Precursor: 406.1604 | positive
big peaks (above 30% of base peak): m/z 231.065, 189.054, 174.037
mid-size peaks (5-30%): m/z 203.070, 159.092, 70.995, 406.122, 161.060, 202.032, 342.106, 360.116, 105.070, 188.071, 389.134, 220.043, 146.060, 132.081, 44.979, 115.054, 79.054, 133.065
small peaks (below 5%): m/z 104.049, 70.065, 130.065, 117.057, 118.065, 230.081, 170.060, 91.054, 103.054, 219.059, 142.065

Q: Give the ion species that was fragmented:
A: [M+H]+
Q: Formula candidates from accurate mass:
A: C19H23N3O7 (-1.2 ppm), C15H28ClN7S2 (-1.2 ppm), C11H25ClFN7O6 (-1.9 ppm), C20H24FN3O3S (+2.2 ppm); 68 CHNOPSFCl formulas within 5 ppm
Q: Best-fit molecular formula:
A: C19H23N3O7
Q: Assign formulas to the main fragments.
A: 231.065 C13H11O4+; 203.070 C12H11O3+; 189.054 C11H9O3+
Q: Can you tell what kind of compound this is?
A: Carboxylic acids and derivatives
Q: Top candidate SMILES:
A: Cc1c(CCC(=O)NC(CCCNC(N)=O)C(=O)O)c(=O)oc2cc(O)ccc12
Q: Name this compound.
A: EiM07-28460
Q: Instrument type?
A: Orbitrap ID-X, MSn scans merged into one pseudo-MS2
Q: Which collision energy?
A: NCE 20/30/40/60 merged
